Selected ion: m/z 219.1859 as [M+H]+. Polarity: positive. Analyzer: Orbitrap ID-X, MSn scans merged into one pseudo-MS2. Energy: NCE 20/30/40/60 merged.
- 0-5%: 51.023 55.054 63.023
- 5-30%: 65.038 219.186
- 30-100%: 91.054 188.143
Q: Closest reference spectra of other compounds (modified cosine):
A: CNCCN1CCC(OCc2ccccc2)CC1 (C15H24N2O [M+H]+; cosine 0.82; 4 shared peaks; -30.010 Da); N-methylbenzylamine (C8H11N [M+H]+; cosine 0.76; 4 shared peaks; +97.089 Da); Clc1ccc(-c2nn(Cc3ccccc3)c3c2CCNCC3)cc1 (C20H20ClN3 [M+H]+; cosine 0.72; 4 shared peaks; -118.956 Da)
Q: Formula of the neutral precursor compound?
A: C14H22N2
Q: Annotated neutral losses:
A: CH5N (methylamine) to 188.143
Q: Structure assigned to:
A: 1-BENZYL-N,4-DIMETHYLPIPERIDIN-3-AMINE
Q: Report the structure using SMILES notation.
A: C1CC(C)C(NC)CN1Cc1ccccc1
